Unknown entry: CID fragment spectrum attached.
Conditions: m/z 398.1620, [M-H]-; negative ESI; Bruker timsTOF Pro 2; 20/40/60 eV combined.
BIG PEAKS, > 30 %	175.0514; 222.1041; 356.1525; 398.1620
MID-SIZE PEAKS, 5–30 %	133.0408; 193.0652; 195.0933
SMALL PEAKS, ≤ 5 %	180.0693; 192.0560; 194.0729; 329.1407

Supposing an [M-H]- ion, M works out to 398.1620 + 1.0073 = 399.1693 Da.
Elemental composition C23H21N5O2 (-0.6 ppm, RDBE 16), picked from 95 formulas within 10 ppm.
Assigned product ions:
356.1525 C21H18N5O-, loss of ketene (C2H2O)
222.1041 C14H12N3-, loss of C9H8N2O2
175.0514 C9H7N2O2-, loss of C14H13N3
133.0408 C7H5N2O-, loss of C16H15N3O
Correct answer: c1cc(NC(C)=O)cc(NC(=O)c2cc(-c3ccccc3)nc3c2cnn3CC)c1 with formula C23H21N5O2
